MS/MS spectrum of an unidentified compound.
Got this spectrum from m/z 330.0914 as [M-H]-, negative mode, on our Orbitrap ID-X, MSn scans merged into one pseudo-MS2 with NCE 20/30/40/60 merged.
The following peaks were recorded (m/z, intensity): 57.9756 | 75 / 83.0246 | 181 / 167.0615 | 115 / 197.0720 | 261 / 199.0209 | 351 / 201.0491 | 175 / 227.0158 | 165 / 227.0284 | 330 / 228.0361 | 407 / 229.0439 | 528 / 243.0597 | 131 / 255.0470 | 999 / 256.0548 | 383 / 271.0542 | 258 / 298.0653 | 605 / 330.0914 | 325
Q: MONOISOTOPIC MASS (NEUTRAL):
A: 331.0991
Q: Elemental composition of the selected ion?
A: C16H16N3O3S-
Q: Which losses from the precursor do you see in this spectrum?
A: CH4O (methanol) to 298.0653
Q: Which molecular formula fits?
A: C16H17N3O3S
Q: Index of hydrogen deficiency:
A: 10
Q: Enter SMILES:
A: COc1cccc2c1N(C(=O)c1csc(NC(C)=O)n1)CCC2
